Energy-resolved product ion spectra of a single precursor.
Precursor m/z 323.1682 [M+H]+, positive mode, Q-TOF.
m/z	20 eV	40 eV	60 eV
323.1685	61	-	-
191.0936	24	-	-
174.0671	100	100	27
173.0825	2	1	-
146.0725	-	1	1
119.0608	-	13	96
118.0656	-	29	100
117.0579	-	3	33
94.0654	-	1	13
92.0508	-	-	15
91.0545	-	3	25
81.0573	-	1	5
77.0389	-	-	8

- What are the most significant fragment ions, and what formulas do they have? 191.0936 C9H11N4O+; 174.0671 C9H8N3O+; 94.0654 C6H8N+; 91.0545 C7H7+
- Deduce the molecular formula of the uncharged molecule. C16H20F2N4O
- Predicted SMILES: Cn1ccc(-c2cc(C(=O)NC3CCC(C(F)F)CC3)n[nH]2)c1
